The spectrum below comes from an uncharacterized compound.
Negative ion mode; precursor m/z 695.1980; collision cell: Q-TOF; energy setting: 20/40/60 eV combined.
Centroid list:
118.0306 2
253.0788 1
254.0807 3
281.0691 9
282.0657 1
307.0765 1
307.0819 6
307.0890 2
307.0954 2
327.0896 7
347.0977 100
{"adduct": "[2M-H]-", "precursor_ion": "C32H27F4N8O6-", "fragments": "327.0896 C16H12FN4O3-", "formula": "C16H14F2N4O3", "groups": "amide, pyridine, furan, pyrazole", "smiles": "Cn1nc(-c2ccco2)cc1NC(=O)c1ccc(OCC(F)F)nc1"}
